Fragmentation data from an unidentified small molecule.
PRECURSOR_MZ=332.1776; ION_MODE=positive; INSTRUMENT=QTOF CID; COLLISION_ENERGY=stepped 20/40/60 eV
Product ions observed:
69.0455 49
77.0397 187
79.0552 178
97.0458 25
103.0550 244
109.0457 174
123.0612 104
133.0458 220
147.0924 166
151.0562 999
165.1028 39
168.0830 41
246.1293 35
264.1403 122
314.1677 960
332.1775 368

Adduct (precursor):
[M+H]+
Annotated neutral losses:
H2O (water) to 314.1677
Molecular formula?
C18H22FN3O2
Top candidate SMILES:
CCc1ccc(F)cc1C(=O)NC1CC(Cn2cccn2)CC1O
